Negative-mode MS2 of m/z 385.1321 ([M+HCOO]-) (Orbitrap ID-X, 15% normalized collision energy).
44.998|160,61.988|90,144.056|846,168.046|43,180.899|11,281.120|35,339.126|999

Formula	C18H17FN4O2
Fragments	339.126 C18H16FN4O2-; 144.056 C8H6N3-
Neutral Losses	CH2O2 (formic acid from the adduct) to 339.126
Rdbe	12
Smiles	c1cc(-c2cnn(CCNC(=O)COc3ccc(F)cc3)c2)ccn1
